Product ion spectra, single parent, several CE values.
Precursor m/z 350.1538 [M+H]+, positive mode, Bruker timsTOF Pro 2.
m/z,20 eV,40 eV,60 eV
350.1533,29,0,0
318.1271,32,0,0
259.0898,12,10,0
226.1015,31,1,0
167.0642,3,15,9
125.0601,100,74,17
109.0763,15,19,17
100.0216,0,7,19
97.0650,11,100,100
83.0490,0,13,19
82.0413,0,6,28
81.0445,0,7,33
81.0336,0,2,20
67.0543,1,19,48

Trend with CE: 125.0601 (C7H9O2+) dominant early, 97.0650 (C6H9O+) dominant late.
{"fragments": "318.1271 C16H20N3O2S+; 259.0898 C14H15N2OS+; 226.1015 C10H16N3OS+; 167.0642 C8H11N2S+; 125.0601 C7H9O2+; 109.0763 C6H9N2+; 100.0216 C4H6NS+; 97.0650 C6H9O+", "formula": "C17H23N3O3S", "smiles": "COCc1ccc(CN2CCC(NC(C)=O)(c3nc(C)cs3)C2)o1"}
